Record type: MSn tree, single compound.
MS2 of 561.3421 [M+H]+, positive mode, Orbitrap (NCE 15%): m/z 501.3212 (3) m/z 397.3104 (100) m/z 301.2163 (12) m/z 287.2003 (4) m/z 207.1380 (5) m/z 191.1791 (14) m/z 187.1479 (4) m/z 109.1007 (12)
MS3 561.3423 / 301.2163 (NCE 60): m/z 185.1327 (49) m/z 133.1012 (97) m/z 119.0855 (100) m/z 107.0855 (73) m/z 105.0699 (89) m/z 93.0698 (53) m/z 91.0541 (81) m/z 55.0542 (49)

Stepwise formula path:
C32H49O8+, minus C12H20O6 gives C20H29O2+
1. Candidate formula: C32H48O8
2. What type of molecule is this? Triterpenoids
3. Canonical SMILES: CC(=O)OC1CC2C3(C)CCC(OC(=O)CC(=O)O)C(C)(C)C3CCC2(C)C2(C)CCC(C3(C)CCC(=O)O3)C12
